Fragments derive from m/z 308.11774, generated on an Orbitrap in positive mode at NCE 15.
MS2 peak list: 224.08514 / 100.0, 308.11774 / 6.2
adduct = [M+H]+
neutral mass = 307.1103
candidate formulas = C13H23ClNO3P (+0.2 ppm), C13H17N5O2S (+0.5 ppm), C8H18ClN9S (+3.3 ppm), C8H12F3N9O (-4.0 ppm), C12H21NO6S (+4.9 ppm); 22 CHNOPSFCl formulas within 5 ppm
formula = C13H17N5O2S
fragments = 224.08514 C10H14N3OS+
smiles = c1(C)noc(C2CCCCN2CC(=O)Nc2nccs2)n1
